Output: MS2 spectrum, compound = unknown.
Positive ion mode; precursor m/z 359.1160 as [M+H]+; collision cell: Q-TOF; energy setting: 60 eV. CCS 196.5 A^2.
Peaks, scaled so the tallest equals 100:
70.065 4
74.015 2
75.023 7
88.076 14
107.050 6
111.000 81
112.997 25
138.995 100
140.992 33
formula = C19H19ClN2O3
smiles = O=C(Nc1ccc(CC(=O)N2CCOCC2)cc1)c1cccc(Cl)c1
name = 3-chloro-N-{4-[2-(morpholin-4-yl)-2-oxoethyl]phenyl}benzamide
